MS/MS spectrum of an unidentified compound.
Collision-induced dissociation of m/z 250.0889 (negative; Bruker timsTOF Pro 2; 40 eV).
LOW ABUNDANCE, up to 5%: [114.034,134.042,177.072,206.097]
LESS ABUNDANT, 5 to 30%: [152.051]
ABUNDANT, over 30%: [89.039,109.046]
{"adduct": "[M-H]-", "neutral_mass": "251.0958", "formula": "C13H14FNO3", "smiles": "Cc1ccc(C(=O)N2CCC(C(=O)O)C2)cc1F"}
